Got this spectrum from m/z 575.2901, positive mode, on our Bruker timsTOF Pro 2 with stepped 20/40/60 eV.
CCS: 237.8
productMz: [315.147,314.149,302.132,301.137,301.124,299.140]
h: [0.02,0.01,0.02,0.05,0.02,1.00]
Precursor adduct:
[2M+Na]+
Give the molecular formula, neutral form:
C12H24N2O3S
